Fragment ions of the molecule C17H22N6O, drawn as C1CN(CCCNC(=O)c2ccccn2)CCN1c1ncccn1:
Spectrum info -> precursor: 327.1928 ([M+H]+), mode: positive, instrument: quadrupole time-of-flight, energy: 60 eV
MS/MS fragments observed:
**minor [up to 5%]** 79.029 [C4H3N2+], 80.049 [C5H6N+], 95.061 [C5H7N2+], 163.087 [C9H11N2O+]
**intermediate [5 to 30%]** 105.045 [C6H5N2+], 122.072 [C6H8N3+], 135.056 [C7H7N2O+], 148.088 [C8H10N3+]
**dominant [over 30%]** 78.034 [C5H4N+], 106.029 [C6H4NO+]
